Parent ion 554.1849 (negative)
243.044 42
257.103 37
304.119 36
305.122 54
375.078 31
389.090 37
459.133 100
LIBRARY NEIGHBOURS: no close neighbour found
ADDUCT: [M+Cl]-
FORMULA: C27H30ClN7O2
SMILES: N(c1ncc(Cl)c(-c2c[nH]c3ccccc23)n1)c1cc(NC(=O)C=C)c(N(C)CCN(C)C)cc1OC
NAME: Mutant EGFR inhibitor
INSTRUMENT: Orbitrap ID-X
COLLISION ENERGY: NCE 60
